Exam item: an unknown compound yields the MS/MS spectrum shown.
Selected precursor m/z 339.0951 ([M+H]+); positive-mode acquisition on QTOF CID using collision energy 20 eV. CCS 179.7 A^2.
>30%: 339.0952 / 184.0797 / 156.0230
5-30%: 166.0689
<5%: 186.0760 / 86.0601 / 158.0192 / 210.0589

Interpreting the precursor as [M+H]+ gives M = 339.0951 - 1.0073, i.e. 338.0878 Da.
Accurate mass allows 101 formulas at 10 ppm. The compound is C14H18N4O2S2 (+2.1 ppm, 8 rings plus double bonds).
Identify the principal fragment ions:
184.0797 C9H14NOS+, loss of C5H5N3OS
166.0689 C9H12NS+, loss of C5H7N3O2S
156.0230 C5H6N3OS+, loss of C9H13NOS
Explained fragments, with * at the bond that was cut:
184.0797 *N1CC(C)OC(c2ccsc2)C1
156.0230 *C(=O)Nc1nnc(CC)s1
The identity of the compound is C1C(c2ccsc2)OC(C)CN1C(=O)Nc1nnc(CC)s1, formula C14H18N4O2S2.
Note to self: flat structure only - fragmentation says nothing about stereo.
